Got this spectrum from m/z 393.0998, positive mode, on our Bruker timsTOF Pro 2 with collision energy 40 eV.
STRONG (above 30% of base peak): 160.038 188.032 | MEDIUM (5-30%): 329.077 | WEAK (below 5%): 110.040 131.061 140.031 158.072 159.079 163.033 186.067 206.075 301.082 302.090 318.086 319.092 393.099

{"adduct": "[M+H]+", "neutral_mass": "392.0919", "formula": "C18H15F3N4OS", "rdbe": "12", "smiles": "CSc1cnn(-c2ccccc2)c1NC(=O)c1ccc(C(F)(F)F)nc1C"}
